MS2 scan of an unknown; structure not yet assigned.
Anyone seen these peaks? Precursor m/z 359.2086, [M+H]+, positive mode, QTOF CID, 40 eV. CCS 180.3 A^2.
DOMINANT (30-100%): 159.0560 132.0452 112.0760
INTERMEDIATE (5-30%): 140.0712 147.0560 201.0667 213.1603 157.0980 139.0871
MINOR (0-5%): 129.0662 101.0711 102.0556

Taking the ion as [M+H]+, the neutral mass is 359.2086 - 1.0073 = 358.2013 Da.
Candidates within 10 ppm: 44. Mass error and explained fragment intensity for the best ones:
C19H26N4O3 +2.3 ppm, 100%
C13H27N8O2P +5.2 ppm, 56%
C24H26N2O -8.9 ppm, 77%
C24H26N2O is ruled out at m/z 140.0712, a fragment that C19H26N4O3 explains as C7H10NO2+.
Highest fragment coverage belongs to C19H26N4O3, which deviates by +2.3 ppm and has RDBE 9.
Interpretation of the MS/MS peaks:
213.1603 C11H21N2O2+, loss of C8H6N2O
201.0667 C11H9N2O2+, loss of C8H18N2O
159.0560 C9H7N2O+, loss of C10H20N2O2
157.0980 C7H13N2O2+, loss of C12H14N2O
147.0560 C8H7N2O+, loss of C11H20N2O2
140.0712 C7H10NO2+, loss of C12H17N3O
139.0871 C7H11N2O+, loss of C12H16N2O2
129.0662 C5H9N2O2+, loss of C14H18N2O
112.0760 C6H10NO+, loss of C13H17N3O2
Substructure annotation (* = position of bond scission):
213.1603 *CCC(=O)N(CC)CC(=O)NC(C)(C)C
201.0667 *C(=O)CCn1ncc(=O)c2ccccc21
159.0560 *Cn1ncc(=O)c2ccccc21
147.0560 *n1ncc(=O)c2ccccc21
With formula C19H26N4O3, the structure that explains the spectrum is CCN(CC(=O)NC(C)(C)C)C(=O)CCn1ncc(=O)c2ccccc21.
